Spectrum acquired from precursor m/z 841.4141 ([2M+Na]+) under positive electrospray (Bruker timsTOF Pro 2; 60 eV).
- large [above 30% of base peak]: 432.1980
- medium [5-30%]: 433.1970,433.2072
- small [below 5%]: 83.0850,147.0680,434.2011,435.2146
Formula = C22H27N5O3
Smiles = Cc1nn(-c2ccccc2)c(C)c1NC(=O)CN1C(=O)NC2(CCCCCC2)C1=O
Name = N-(3,5-dimethyl-1-phenyl-1H-pyrazol-4-yl)-2-{2,4-dioxo-1,3-diazaspiro[4.6]undecan-3-yl}acetamide
